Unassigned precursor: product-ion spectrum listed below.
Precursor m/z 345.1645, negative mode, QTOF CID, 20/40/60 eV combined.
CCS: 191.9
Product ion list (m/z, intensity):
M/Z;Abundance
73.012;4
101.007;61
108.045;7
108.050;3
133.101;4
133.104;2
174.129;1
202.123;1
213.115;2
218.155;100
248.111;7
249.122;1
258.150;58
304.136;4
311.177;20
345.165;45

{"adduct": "[M-H]-", "formula": "C19H26N2O2S", "smiles": "Cc1cc(CSCC(=O)NC(C)c2ccc(CC(C)C)cc2)on1", "name": "2-{[(3-methyl-1,2-oxazol-5-yl)methyl]sulfanyl}-N-{1-[4-(2-methylpropyl)phenyl]ethyl}acetamide"}
